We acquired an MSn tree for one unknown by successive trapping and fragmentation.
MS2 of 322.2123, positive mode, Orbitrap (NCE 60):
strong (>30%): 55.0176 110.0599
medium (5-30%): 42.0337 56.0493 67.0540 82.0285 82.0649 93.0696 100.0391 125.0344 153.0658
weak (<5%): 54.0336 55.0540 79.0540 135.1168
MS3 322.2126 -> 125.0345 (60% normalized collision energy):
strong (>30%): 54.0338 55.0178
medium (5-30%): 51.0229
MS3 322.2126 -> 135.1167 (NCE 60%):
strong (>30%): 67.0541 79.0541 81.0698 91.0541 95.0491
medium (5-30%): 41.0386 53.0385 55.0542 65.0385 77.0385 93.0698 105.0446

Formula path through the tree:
C17H28N3O3+ -(C12H23NO)-> C5H5N2O2+
C17H28N3O3+ -(C7H13N3O3)-> C10H15+
1. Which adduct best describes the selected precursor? [M+H]+
2. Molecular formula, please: C17H27N3O3
3. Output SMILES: CCn1cc(CNC(=O)CCCC2CCCCC2)c(=O)[nH]c1=O
